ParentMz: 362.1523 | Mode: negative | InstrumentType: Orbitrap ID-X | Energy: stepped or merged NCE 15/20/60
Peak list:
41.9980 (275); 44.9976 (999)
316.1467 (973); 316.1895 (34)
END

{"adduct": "[M+HCOO]-", "neutral_mass": "317.1540", "formula": "C17H20FN3O2", "precursor_ion": "C18H21FN3O4-", "diagnostic_ions": "41.9980 = cyanate", "smiles": "Cc1noc(C2(NC(=O)Cc3ccc(F)cc3)CCCCC2)n1"}
